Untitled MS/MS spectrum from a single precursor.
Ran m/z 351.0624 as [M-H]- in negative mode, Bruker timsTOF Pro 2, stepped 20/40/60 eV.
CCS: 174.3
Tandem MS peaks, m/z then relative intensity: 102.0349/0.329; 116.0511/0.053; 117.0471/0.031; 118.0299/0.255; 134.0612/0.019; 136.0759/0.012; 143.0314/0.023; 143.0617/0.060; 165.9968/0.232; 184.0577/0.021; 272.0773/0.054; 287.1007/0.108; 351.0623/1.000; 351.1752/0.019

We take [M-H]-, so the intact neutral weighs 351.0624 + 1.0073 = 352.0697 Da.
Taking C16H14F2N2O3S from the 136 candidates at 10 ppm (+1.0 ppm error, RDBE 10).
Main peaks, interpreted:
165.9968 C7H4NO2S-, loss of C9H9F2NO
116.0511 C8H6N-, loss of C8H7F2NO3S
102.0349 C7H4N-, loss of C9H9F2NO3S
These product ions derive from CC(NS(=O)(=O)c1ccc(C#N)cc1)c1cccc(OC(F)F)c1, molecular formula C16H14F2N2O3S.
